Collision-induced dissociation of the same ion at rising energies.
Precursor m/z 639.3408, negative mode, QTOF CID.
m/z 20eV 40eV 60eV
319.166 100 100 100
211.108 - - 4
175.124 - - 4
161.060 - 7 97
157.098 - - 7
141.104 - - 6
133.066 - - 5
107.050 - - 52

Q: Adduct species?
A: [2M-H]-
Q: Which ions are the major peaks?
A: 319.166 C17H23N2O4-; 161.060 C10H9O2-; 107.050 C7H7O-
Q: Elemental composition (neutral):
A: C17H24N2O4
Q: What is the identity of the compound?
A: 3-{4-[2-(2-methylphenoxy)propanoyl]piperazin-1-yl}propanoic acid
Q: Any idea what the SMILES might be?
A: Cc1ccccc1OC(C)C(=O)N1CCN(CCC(=O)O)CC1
